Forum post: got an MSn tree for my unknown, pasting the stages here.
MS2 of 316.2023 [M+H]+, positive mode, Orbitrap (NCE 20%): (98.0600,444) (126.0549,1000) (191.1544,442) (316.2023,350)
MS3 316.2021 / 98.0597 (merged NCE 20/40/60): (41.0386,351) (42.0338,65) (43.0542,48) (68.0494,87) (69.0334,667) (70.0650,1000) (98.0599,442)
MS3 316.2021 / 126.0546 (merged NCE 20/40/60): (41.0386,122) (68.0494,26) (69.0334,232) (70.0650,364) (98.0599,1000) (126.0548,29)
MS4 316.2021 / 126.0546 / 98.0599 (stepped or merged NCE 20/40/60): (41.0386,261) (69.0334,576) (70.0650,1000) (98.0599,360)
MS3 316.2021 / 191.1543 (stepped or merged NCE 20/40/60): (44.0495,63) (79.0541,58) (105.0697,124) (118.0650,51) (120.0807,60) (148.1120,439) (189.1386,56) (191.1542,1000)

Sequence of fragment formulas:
C18H26N3O2+, minus C13H18N2O gives C5H8NO+
C18H26N3O2+, minus C12H18N2 gives C6H8NO2+, minus CO gives C5H8NO+
C18H26N3O2+, minus C6H7NO2 gives C12H19N2+
Q: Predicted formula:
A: C18H25N3O2
Q: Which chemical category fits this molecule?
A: Piperazines
Q: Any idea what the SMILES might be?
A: Cc1cccc(C)c1N1CCN(C(=O)CN2CCCC2=O)CC1
